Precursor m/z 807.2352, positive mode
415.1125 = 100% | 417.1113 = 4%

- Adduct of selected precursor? [2M+Na]+
- What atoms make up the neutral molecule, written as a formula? C19H24N2O3S2
- Parent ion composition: C38H48N4NaO6S4+
- Instrument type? Bruker timsTOF Pro 2
- Which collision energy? stepped 20/40/60 eV
- CCS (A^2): 266.9
